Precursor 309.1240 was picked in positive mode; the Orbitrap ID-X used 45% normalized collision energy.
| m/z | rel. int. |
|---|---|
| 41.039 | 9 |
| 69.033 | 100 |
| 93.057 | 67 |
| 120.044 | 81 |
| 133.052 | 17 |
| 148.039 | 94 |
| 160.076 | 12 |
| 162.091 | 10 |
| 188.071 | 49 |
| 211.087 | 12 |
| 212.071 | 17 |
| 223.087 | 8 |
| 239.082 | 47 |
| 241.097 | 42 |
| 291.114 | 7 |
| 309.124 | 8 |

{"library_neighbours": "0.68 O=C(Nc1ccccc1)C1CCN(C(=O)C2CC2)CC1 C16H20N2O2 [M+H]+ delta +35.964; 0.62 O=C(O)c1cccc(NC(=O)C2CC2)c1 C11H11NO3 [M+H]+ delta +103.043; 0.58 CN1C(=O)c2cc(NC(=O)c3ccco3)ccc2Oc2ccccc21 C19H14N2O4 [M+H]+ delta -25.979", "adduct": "[M+H]+", "neutral_mass": "308.1161", "formula": "C18H16N2O3", "precursor_ion": "C18H17N2O3+", "fragments": "188.071 C11H10NO2+; 148.039 C8H6NO2+; 120.044 C7H6NO+; 93.057 C6H7N+; 69.033 C4H5O+", "groups": "amide; lactam; benzene ring", "smiles": "c1c(C)ccc2c1NC(=O)c1cc(NC(=O)C3CC3)ccc1O2"}
